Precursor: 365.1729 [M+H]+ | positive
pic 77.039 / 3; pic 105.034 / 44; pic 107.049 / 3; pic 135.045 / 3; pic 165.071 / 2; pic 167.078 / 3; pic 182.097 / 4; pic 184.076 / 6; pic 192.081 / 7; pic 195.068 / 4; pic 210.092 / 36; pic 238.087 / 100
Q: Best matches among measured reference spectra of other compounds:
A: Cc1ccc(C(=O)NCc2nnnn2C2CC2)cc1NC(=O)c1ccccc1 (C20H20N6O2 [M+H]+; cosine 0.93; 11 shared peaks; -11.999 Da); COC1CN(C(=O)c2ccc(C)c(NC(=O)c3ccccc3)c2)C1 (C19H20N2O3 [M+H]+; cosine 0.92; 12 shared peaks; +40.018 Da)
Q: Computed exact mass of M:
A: 364.1648
Q: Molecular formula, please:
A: C19H20N6O2
Q: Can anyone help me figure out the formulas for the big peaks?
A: 238.087 C15H12NO2+, 210.092 C14H12NO+, 192.081 C14H10N+, 182.097 C13H12N+, 105.034 C7H5O+
Q: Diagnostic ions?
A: 105.034 = benzoyl, 77.039 = phenyl
Q: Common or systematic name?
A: 3-benzamido-4-methyl-N-[1-(1-methyl-1H-1,2,3,4-tetrazol-5-yl)ethyl]benzamide
Q: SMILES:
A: Cc1ccc(C(=O)NC(C)c2nnnn2C)cc1NC(=O)c1ccccc1
Q: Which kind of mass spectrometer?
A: Bruker timsTOF Pro 2
Q: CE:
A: 40 eV
Q: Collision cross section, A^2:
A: 188.1
